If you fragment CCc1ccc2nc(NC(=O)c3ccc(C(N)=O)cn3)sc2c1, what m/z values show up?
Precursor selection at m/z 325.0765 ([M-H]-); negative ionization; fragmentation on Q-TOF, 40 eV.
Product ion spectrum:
**dominant (>30%)** 161.018 / 176.041 / 282.069
**intermediate (5-30%)** 121.041 / 162.038 / 177.049 / 178.034 / 249.091 / 267.047 / 297.081 / 310.053 / 325.076
Collision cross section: 183.3
